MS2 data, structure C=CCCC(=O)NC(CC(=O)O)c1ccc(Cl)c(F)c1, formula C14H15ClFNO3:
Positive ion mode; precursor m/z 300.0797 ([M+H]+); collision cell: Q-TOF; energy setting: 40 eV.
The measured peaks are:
| m/z | rel. int. | ion |
|---|---|---|
| 95.0297 | 20 | C6H4F+ |
| 100.0764 | 25 | C5H10NO+ |
| 131.0067 | 54 | C6H5ClF+ |
| 155.0060 | 21 | C8H5ClF+ |
| 158.0174 | 75 | C7H6ClFN+ |
| 159.0015 | 100 |  |
| 183.0012 | 28 | C9H5ClFO+ |
